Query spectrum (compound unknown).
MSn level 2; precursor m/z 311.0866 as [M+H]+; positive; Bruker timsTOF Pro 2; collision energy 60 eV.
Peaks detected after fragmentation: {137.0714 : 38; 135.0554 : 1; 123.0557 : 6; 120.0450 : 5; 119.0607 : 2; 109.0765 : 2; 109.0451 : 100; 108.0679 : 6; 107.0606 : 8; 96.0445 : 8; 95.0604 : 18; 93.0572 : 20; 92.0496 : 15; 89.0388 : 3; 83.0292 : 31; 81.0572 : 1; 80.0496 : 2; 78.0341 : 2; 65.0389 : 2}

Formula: C14H15FN2O3S
Name: 1-(3-fluorophenyl)-N-(3-methoxy-6-methylpyridin-2-yl)methanesulfonamide
Smiles: COc1ccc(C)nc1NS(=O)(=O)Cc1cccc(F)c1
